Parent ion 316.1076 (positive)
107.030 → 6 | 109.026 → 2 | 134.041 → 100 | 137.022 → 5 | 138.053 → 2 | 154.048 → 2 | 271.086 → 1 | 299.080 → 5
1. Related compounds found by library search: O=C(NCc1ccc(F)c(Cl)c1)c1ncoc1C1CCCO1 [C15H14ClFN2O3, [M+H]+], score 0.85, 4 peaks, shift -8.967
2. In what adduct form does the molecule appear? [M+H]+
3. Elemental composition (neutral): C14H13F4N3O
4. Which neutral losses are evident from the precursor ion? H3N (ammonia) to 299.080
5. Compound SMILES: N#Cc1ccc(F)c(CN2CC(C(N)=O)C(C(F)(F)F)C2)c1
6. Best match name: (3S,4S)-1-[(5-cyano-2-fluorophenyl)methyl]-4-(trifluoromethyl)pyrrolidine-3-carboxamide
7. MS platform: Bruker timsTOF Pro 2
8. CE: 40 eV
9. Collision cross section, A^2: 167.5
